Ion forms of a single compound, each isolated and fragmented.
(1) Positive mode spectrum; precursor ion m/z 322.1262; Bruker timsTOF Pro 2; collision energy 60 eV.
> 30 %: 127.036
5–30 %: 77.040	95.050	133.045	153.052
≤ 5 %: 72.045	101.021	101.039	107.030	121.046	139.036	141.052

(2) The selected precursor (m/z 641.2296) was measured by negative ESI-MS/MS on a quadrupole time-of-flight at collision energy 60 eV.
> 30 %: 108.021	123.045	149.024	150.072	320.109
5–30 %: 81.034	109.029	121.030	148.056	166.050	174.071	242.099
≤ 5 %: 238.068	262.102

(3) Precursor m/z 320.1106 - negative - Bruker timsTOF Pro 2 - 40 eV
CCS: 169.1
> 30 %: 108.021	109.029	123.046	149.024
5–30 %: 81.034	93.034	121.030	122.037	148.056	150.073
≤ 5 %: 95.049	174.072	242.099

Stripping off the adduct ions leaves 321.1189 from 322.1262 as [M+H]+; 321.1184 from 641.2296 as [2M-H]-; 321.1179 from 320.1106 as [M-H]-.
formula	C17H17F2NO3
fragments	from the [2M-H]- precursor, 150.072 C9H9FN-; 149.024 C8H5O3-; 123.045 C7H7O2-; 109.029 C6H5O2-; 108.021 C6H4O2-
smiles	CC(CNC(=O)COc1ccccc1O)c1ccc(F)cc1F
